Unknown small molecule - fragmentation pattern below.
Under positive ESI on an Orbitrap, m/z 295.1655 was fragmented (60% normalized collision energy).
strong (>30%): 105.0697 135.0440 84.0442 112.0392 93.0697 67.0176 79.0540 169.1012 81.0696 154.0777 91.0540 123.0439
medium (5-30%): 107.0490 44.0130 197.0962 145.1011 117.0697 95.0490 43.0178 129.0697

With [M+NH4]+ as the ion type, we get M = 295.1655 - 18.0338 = 277.1317.
8 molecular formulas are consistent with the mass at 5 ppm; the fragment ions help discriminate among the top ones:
C15H19NO4 +1.0 ppm, 88%
C8H19N7O2S -1.5 ppm, 45%
C16H15N5 -3.9 ppm, 49%
C9H20N5O3P +4.7 ppm, 59%
C15H19NO4 is favoured by the fragmentation data (+1.0 ppm; RDBE 7).
Key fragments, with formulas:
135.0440 C8H7O2+, loss of C7H16N2O2
112.0392 C5H6NO2+, loss of C10H17NO2
105.0697 C8H9+, loss of C7H14N2O4
93.0697 C7H9+, loss of C8H14N2O4
84.0442 C4H6NO+, loss of C11H17NO3
79.0540 C6H7+, loss of C9H16N2O4
67.0176 C4H3O+, loss of C11H20N2O3
Putative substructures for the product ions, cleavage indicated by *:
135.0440 *C12CCC3CC1C3(*)C(=O)O2
112.0392 *C(=O)C=C(C)C(N)=O
84.0442 *C=C(C)C(N)=O
Final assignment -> Pinthunamide, C15H19NO4, O1C(=O)C2(CC(=O)C=C(C)C(N)=O)C3CCC1(C)C2C3
What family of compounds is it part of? Terpene lactones
